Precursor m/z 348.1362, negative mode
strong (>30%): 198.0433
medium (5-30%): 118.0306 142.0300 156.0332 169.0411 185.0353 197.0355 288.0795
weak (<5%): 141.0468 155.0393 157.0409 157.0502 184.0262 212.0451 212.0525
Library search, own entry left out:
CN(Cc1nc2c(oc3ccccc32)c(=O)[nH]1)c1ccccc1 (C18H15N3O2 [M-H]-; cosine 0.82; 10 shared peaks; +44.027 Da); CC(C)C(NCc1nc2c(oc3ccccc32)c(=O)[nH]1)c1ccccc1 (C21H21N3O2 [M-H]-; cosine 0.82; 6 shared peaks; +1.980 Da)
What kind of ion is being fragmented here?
[M-H]-
Anyone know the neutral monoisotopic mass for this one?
349.1426
Which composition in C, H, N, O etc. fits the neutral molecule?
C20H19N3O3
From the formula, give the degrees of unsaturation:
13
Proposed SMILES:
CC(O)CN(Cc1nc2c(oc3ccccc32)c(=O)[nH]1)c1ccccc1
Which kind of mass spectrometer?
Bruker timsTOF Pro 2
Energy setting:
60 eV
Collision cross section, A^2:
185.4
